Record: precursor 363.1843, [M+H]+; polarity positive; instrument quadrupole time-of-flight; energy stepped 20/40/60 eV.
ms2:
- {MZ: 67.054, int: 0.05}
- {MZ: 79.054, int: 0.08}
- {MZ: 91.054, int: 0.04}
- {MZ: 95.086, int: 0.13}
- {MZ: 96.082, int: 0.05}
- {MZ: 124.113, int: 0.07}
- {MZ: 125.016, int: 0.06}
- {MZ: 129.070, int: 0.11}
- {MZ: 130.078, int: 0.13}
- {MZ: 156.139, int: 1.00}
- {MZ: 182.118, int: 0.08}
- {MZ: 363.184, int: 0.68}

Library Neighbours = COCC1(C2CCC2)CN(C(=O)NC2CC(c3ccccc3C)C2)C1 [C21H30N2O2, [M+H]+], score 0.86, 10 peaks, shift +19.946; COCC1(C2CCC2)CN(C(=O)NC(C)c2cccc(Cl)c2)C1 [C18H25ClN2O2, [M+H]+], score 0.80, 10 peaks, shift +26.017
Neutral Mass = 362.1761
Candidate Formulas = C18H26N4O2S (-1.7 ppm), C20H27ClN2O2 (+2.5 ppm), C10H27FN6O5S (+6.2 ppm), C12H24FN8O2P (+7.3 ppm); 62 CHNOPSFCl formulas within 10 ppm
Formula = C20H27ClN2O2
Fragments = 156.139 C9H18NO+, 130.078 C10H10+, 95.086 C7H11+
Diagnostic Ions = 125.016 = chlorobenzyl; 91.054 = benzyl/tropylium
Name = 3-cyclobutyl-3-(methoxymethyl)-N-[(1r,3r)-3-(3-chlorophenyl)cyclobutyl]azetidine-1-carboxamide
Smiles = COCC1(C2CCC2)CN(C(=O)NC2CC(c3cccc(Cl)c3)C2)C1
